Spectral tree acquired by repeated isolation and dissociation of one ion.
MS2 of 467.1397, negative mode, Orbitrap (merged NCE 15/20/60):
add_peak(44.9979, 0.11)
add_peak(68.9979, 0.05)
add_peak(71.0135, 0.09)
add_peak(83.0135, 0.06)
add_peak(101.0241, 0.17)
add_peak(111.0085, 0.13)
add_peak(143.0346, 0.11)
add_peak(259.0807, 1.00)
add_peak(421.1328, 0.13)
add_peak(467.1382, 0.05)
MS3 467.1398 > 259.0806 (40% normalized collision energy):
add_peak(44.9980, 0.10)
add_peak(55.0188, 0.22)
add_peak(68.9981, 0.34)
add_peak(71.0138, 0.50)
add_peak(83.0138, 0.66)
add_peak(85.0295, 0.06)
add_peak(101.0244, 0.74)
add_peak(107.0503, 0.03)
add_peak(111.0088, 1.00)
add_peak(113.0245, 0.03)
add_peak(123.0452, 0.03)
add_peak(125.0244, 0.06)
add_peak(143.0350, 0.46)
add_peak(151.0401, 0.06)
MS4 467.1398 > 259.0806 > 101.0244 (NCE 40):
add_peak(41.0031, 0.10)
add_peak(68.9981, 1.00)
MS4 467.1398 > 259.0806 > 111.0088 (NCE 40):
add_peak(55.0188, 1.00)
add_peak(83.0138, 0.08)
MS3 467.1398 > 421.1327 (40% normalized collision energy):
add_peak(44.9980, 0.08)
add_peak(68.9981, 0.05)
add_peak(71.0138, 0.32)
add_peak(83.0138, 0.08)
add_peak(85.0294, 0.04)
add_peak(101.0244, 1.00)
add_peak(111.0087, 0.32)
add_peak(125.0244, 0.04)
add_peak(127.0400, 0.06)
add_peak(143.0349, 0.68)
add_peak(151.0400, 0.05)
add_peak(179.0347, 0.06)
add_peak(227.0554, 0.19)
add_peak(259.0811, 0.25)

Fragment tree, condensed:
C18H27O14- -(C7H12O7)-> C11H15O7- -(C7H10O4)-> C4H5O3-
C18H27O14- -(C7H12O7)-> C11H15O7- -(C6H12O4)-> C5H3O3-
C18H27O14- -(CH2O2)-> C17H25O12-
- What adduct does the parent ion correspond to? [M+HCOO]-
- Neutral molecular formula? C17H26O12
- Compound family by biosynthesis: Terpenoids; Monoterpenoids; Iridoids monoterpenoids
- Annotated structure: COC(=O)C1=COC(OC2OC(CO)C(O)C(O)C2O)C2C(CO)C(O)C(O)C12
- In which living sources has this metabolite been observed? Nyctanthes arbor-tristis, Morinda coreia
